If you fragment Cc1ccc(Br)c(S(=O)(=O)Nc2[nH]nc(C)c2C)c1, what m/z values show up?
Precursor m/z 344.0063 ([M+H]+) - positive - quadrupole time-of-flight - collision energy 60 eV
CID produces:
67.041; 4%
68.050; 3%
69.045; 6%
70.054; 5%
79.028; 3% (C4H3N2+)
80.050; 2% (C5H6N+)
82.065; 5%
93.045; 6% (C5H5N2+)
95.061; 12% (C5H7N2+)
96.056; 60% (C4H6N3+)
110.020; 6%
110.072; 100% (C5H8N3+)
116.051; 3%
132.067; 3%
157.077; 14%
158.084; 2%
159.090; 4%
168.966; 5%
